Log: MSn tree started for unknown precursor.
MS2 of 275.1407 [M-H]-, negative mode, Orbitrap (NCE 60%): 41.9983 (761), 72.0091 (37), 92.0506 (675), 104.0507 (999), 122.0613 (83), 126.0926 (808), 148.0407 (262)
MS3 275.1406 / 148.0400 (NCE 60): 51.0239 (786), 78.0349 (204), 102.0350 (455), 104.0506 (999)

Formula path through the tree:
C15H19N2O3-, minus C7H13NO gives C8H6NO2-
1. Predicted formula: C15H20N2O3
2. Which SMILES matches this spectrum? O=C(NC(Cc1ccccn1)C(=O)O)C1CCCCC1
